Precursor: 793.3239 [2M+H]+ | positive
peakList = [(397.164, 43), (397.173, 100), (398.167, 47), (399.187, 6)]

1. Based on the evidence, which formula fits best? C24H20N4O2
2. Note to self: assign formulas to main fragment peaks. 397.164 C24H21N4O2+
3. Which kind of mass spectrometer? Bruker timsTOF Pro 2
4. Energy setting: 20 eV
5. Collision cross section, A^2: 273.0
